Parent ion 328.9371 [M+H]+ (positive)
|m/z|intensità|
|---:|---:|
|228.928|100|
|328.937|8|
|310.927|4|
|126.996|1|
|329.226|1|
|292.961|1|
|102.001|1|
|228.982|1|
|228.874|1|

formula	C12H6Cl2N2OS2
smiles	O=C(Nc1nccs1)c1sc2cc(Cl)ccc2c1Cl
instrument	Orbitrap ID-X
collision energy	30% (normalized)
